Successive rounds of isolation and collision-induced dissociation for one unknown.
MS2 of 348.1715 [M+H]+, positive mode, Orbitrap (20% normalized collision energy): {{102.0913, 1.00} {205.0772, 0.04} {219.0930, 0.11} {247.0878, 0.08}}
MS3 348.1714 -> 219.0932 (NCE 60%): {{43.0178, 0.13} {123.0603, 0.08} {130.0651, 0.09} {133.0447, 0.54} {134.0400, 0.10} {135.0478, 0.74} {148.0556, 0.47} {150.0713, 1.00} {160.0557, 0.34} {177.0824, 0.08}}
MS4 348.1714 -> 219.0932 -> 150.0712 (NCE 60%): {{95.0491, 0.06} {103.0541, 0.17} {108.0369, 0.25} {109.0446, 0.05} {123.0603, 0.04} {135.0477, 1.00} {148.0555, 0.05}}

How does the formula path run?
C18H23FN3O3+ -(C6H11NO2)-> C12H12FN2O+ -(C3H3NO)-> C9H9FN+
{"formula": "C18H22FN3O3", "smiles": "CC(=O)NC(Cc1c[nH]c2cc(F)ccc12)C(=O)N1CCC(CO)C1"}
